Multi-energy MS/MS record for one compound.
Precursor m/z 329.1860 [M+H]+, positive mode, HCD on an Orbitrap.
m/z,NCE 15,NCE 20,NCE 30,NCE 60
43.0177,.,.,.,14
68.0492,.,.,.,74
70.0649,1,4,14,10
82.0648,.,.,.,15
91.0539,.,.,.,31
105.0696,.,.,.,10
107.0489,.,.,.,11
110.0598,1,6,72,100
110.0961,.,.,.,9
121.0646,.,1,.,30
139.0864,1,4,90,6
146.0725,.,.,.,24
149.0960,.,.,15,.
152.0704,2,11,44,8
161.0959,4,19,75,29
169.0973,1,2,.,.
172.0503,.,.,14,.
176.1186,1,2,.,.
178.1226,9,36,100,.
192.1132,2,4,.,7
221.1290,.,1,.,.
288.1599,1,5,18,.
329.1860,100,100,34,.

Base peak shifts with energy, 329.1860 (C19H25N2O3+) first, then 110.0598 (C6H8NO+) at the top of the ramp.
Fragments	178.1226 C11H16NO+, 161.0959 C11H13O+, 152.0704 C8H10NO2+, 149.0960 C10H13O+, 146.0725 C10H10O+, 139.0864 C7H11N2O+, 121.0646 C8H9O+, 110.0598 C6H8NO+
Formula	C19H24N2O3
Name	3-(3,5-dimethyl-1,2-oxazol-4-yl)-1-[3-(4-methoxyphenyl)pyrrolidin-1-yl]propan-1-one
Smiles	COc1ccc(C2CCN(C(=O)CCc3c(C)noc3C)C2)cc1
